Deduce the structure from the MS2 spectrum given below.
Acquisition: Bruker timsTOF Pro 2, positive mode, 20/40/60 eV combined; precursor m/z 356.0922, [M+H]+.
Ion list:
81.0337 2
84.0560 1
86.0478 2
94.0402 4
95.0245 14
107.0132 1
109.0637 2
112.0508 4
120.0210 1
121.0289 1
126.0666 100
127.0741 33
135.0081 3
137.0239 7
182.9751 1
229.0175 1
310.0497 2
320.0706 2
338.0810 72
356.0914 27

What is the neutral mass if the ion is [M+H]+? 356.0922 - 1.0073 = 355.0849 Da.
Of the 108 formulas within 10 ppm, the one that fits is C14H17N3O6S (+3.1 ppm, RDBE 8).
Explained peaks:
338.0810 C14H16N3O5S+, loss of water (H2O)
137.0239 C7H5O3+, loss of C7H13N3O3S
126.0666 C5H8N3O+, loss of C9H10O5S
112.0508 C4H6N3O+, loss of C10H12O5S
95.0245 C4H3N2O+, loss of C10H15NO5S
Pieces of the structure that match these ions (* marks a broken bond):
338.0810 *C(=O)c1cc(S(=O)(=O)Nc2cn(C)nc2OC)ccc1OCC
137.0239 *Oc1ccc(*)cc1C(=O)O
126.0666 *Nc1cn(C)nc1OC
On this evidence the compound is 2-ethoxy-5-[(3-methoxy-1-methyl-1H-pyrazol-4-yl)sulfamoyl]benzoic acid (C14H17N3O6S), SMILES CCOc1ccc(S(=O)(=O)Nc2cn(C)nc2OC)cc1C(=O)O.
